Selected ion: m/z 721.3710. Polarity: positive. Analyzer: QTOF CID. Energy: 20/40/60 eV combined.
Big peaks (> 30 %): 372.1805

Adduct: [2M+Na]+
Formula: C20H23N5O
Fragments: 372.1805 C20H23N5NaO+
